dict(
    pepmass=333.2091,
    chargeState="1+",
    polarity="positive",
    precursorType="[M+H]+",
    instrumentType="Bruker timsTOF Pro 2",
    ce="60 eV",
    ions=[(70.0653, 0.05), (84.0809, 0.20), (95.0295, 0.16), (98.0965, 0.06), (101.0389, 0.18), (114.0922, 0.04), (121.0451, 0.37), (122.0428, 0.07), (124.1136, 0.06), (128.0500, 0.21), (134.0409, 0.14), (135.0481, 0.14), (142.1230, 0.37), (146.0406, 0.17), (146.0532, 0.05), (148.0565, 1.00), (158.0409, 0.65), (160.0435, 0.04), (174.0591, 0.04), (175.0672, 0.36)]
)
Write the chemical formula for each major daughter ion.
175.0672 C10H8FN2+, 158.0409 C10H5FN+, 142.1230 C8H16NO+
Based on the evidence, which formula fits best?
C18H25FN4O
What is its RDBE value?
8
Tentative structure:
c1cc(-c2n[nH]cc2CNCCN2CC(C)OC(C)C2)ccc1F
Q: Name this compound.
[2-(2,6-dimethylmorpholin-4-yl)ethyl]({[3-(4-fluorophenyl)-1H-pyrazol-4-yl]methyl})amine
